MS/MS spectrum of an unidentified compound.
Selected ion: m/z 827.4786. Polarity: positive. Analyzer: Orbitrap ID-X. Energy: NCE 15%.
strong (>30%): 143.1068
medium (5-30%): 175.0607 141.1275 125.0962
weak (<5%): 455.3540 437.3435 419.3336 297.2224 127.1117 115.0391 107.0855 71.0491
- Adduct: [M+H]+
- Mass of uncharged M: 826.4715
- Deduce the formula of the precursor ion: C43H71O15+
- Note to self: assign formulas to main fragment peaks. 437.3435 C30H45O2+; 175.0607 C7H11O5+; 143.1068 C8H15O2+; 141.1275 C9H17O+; 125.0962 C8H13O+
- Which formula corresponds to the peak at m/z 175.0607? C7H11O5+
- Which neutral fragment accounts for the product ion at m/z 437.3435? C13H26O13
- Deduce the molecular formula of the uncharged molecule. C43H70O15
- RDBE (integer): 9
- What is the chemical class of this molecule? Steroidal glycosides
- List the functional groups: ester; alcohol; glycoside; steroid-type tetracycle
- Which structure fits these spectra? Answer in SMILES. C1(OC2CCC34CC35CCC3(C)C(C6(C)CCC(C(C)(C)O)O6)C(O)CC3(C)C5CC(OC3OC(CO)C(O)C(O)C3O)C4C2(C)C)OCC(O)C(OC(C)=O)C1O
- Chemical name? Isoastragaloside II
- In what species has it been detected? Astragalus mongholicus, Astragalus membranaceus and others
